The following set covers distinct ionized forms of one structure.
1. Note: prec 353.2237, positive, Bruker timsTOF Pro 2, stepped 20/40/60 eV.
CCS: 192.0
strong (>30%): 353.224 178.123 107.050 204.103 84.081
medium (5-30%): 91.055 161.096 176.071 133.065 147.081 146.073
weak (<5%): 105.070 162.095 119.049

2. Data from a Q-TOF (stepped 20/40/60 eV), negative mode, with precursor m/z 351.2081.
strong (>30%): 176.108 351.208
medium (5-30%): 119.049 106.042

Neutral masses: 352.2164 from 353.2237 as [M+H]+; 352.2154 from 351.2081 as [M-H]-.
formula: C22H28N2O2
fragments: from the [M+H]+ precursor, 204.103 C12H14NO2+, 178.123 C11H16NO+, 107.050 C7H7O+, 91.055 C7H7+, 84.081 C5H10N+
smiles: CC(CCc1ccccc1)NC(=O)N1CCC(c2ccc(O)cc2)CC1
